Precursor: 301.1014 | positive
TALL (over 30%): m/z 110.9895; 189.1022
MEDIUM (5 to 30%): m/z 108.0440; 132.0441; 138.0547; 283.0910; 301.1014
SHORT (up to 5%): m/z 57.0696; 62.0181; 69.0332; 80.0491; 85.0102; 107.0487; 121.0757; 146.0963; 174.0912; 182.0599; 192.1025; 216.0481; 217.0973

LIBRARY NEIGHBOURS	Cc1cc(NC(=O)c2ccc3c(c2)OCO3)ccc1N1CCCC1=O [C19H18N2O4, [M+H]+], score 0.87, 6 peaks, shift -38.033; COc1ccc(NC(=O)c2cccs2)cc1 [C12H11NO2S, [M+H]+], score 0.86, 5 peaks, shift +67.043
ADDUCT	[M+H]+
CANDIDATE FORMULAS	C10H22Cl2N4S (-0.3 ppm), C12H19ClF2O4 (+0.4 ppm), C16H13F5 (+1.3 ppm), C8H18ClFN6OS (+2.0 ppm), C16H16N2O2S (+2.9 ppm); 23 CHNOPSFCl formulas within 5 ppm
FORMULA	C16H16N2O2S
FRAGMENTS	283.0910 C16H15N2OS+; 217.0973 C12H13N2O2+; 216.0481 C12H10NOS+; 189.1022 C11H13N2O+; 174.0912 C11H12NO+; 132.0441 C8H6NO+; 110.9895 C5H3OS+
SMILES	s1ccc(C(=O)Nc2ccc(N3CCCC3=O)c(C)c2)c1
INSTRUMENT	Orbitrap ID-X
COLLISION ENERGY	45% (normalized)
